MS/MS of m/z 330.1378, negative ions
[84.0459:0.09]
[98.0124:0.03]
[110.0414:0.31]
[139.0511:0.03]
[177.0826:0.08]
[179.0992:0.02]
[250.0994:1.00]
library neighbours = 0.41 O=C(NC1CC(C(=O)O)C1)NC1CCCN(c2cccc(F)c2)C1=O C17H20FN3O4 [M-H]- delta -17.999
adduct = [M-H]-
neutral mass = 331.1445
formula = C16H18FN5O2
fragments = 250.0994 C12H13FN3O2-, 177.0826 C10H10FN2-, 139.0511 C6H7N2O2-, 110.0414 C6H5FN-, 84.0459 C4H6NO-
rdbe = 10
groups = lactam, urea, benzene ring, pyrazole, aryl fluoride
smiles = n1[nH]ccc1CNC(=O)NC1CCCN(c2cccc(F)c2)C1=O
instrument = Bruker timsTOF Pro 2
collision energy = 40 eV
ccs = 189.6
